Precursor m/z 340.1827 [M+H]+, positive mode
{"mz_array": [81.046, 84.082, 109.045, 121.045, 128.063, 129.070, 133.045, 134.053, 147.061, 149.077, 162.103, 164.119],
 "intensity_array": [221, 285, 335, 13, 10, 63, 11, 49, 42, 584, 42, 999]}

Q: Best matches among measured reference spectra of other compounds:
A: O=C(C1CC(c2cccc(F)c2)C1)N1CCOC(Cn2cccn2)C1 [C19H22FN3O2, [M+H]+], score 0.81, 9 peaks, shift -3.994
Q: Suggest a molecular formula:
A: C20H22FN3O
Q: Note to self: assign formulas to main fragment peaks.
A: 149.077 C10H10F+, 147.061 C10H8F+, 134.053 C9H7F+, 129.070 C10H9+, 109.045 C7H6F+, 84.082 C5H10N+
Q: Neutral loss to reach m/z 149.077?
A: C10H13N3O
Q: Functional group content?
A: amide; benzene ring; piperidine; pyrimidine; aryl fluoride
Q: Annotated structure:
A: O=C(C1CC(c2ccc(F)cc2)C1)N1CCCCC1c1ncccn1
Q: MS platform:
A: Bruker timsTOF Pro 2
Q: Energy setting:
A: 40 eV
Q: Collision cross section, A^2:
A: 185.1
